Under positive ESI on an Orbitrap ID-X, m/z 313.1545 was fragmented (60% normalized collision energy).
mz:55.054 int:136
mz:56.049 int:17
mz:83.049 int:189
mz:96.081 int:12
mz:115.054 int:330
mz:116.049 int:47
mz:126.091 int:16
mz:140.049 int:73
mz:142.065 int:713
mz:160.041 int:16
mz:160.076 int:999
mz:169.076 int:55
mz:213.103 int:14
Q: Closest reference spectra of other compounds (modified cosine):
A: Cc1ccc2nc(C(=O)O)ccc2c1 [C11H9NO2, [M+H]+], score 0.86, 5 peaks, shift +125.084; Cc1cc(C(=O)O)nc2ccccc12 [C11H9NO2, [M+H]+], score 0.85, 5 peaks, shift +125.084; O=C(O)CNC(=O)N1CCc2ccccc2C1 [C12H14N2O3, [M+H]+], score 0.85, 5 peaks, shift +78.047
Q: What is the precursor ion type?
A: [M+H]+
Q: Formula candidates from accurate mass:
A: C18H20N2O3 (-0.5 ppm), C12H21N6O2P (+2.8 ppm), C13H20F4N2O2 (+3.6 ppm); 18 CHNOPSFCl formulas within 5 ppm
Q: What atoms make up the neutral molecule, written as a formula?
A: C18H20N2O3
Q: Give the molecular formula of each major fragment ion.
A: 169.076 C11H9N2+, 142.065 C10H8N+, 140.049 C10H6N+, 83.049 C5H7O+, 55.054 C4H7+
Q: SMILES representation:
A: O=C(c1cc(C)c2ccccc2n1)N1CCOCC12CCOC2
